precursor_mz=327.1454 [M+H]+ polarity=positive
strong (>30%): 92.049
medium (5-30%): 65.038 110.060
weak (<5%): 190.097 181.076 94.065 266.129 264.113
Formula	C17H18N4O3
Precursor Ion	C17H19N4O3+
Fragments	110.060 C6H8NO+; 92.049 C6H6N+
Smiles	O=C(NCc1ccnc(N2CCCC2=O)c1)OCc1cccnc1
Instrument	Orbitrap ID-X
Collision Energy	NCE 60
